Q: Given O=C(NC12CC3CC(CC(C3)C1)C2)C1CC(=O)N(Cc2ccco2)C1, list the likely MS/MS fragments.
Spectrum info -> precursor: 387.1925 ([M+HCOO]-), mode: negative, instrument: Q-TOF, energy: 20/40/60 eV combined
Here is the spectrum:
LARGE: 341.186 [C20H25N2O3-] 232.133 [C14H18NO2-] | MEDIUM: 131.039 [C8H5NO-]
Collision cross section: 199.7
